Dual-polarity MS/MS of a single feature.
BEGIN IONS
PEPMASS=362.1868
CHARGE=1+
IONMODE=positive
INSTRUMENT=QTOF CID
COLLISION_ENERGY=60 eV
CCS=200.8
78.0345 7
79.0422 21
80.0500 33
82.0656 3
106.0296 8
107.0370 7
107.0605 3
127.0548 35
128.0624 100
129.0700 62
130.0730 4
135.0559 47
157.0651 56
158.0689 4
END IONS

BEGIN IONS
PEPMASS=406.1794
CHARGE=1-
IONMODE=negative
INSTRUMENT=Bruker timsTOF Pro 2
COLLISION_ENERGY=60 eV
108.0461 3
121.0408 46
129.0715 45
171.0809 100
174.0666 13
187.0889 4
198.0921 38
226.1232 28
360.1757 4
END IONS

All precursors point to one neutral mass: 361.1795 from 362.1868 as [M+H]+, 361.1812 from 406.1794 as [M+HCOO]-.
{"formula": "C22H23N3O2", "fragments": "from the [M+HCOO]- precursor, 226.1232 C15H16NO-, 198.0921 C13H12NO-, 171.0809 C12H11O-, 129.0715 C10H9-, 121.0408 C6H5N2O-", "smiles": "O=C(NC1CCN(C(=O)c2ccncc2)CC1)c1ccc2c(c1)CCC=C2"}
